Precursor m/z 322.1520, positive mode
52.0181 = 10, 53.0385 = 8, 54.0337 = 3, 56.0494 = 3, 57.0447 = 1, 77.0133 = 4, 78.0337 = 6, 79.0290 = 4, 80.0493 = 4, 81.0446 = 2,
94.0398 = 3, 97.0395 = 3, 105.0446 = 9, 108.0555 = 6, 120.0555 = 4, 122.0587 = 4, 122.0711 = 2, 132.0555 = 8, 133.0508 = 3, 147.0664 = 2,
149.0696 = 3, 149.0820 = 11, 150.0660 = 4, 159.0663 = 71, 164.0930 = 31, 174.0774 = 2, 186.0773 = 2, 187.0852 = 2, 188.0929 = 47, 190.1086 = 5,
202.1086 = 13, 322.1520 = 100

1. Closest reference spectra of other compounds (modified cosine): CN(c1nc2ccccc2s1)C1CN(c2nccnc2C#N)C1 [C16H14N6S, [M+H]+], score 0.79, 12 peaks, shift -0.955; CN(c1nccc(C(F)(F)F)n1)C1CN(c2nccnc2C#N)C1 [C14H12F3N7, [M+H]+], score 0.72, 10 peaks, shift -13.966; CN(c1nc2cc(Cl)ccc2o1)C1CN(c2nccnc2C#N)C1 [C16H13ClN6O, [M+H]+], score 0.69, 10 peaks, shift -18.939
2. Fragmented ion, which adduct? [M+H]+
3. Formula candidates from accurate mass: C7H16F5N9 (-0.5 ppm), C15H15N9 (-1.0 ppm), C8H21F2N5O6 (-3.9 ppm); 14 CHNOPSFCl formulas within 5 ppm
4. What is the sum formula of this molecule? C15H15N9
5. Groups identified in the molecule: nitrile, imidazole, pyrimidine
6. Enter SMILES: CN(c1ncnc2c1ncn2C)C1CN(c2nccnc2C#N)C1
7. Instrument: Orbitrap ID-X, MSn scans merged into one pseudo-MS2
8. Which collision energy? NCE 20/40/45/60 merged
